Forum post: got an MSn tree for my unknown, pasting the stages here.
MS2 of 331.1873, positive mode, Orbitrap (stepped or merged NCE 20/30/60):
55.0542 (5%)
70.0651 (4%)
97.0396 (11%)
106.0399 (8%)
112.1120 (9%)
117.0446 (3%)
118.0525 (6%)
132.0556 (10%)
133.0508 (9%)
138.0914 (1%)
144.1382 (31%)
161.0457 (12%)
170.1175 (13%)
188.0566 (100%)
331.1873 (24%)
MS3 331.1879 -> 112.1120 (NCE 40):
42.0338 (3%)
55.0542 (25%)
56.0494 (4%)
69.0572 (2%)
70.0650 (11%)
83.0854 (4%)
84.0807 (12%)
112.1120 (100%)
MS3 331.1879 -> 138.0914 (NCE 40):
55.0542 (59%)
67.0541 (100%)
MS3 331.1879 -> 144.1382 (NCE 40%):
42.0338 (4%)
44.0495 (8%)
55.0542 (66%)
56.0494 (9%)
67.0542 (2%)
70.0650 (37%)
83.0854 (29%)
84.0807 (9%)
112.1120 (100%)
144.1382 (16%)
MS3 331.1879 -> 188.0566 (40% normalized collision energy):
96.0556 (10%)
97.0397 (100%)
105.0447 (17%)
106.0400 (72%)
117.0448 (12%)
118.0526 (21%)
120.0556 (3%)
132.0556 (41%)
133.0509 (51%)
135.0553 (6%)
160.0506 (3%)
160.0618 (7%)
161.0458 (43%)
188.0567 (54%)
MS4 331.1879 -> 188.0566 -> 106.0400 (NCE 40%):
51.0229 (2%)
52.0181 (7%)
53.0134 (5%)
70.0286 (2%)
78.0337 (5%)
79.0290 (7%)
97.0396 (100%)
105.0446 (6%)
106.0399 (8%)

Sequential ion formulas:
C16H23N6O2+ -(C9H9N5O2)-> C7H14N+
C16H23N6O2+ -(C8H11N5O)-> C8H12NO+
C16H23N6O2+ -(C8H5N5O)-> C8H18NO+
C16H23N6O2+ -(C8H17NO)-> C8H6N5O+
{"adduct": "[M+H]+", "formula": "C16H22N6O2", "smiles": "COCC1(C)CCN(C(=O)Nc2cnn(-c3ncccn3)c2)CC1"}
